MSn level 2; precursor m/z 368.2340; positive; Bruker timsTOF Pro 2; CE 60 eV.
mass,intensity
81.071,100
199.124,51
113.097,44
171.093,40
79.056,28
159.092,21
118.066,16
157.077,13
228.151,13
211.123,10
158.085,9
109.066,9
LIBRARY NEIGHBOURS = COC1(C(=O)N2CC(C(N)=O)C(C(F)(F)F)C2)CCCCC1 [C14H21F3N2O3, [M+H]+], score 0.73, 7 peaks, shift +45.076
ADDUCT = [M+H]+
FORMULA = C22H29N3O2
FRAGMENTS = 199.124 C13H15N2+, 171.093 C11H11N2+, 113.097 C7H13O+, 81.071 C6H9+, 79.056 C6H7+
RDBE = 10
SMILES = COC1(C(=O)N2CCCC(c3nc(-c4ccccc4)c[nH]3)C2)CCCCC1
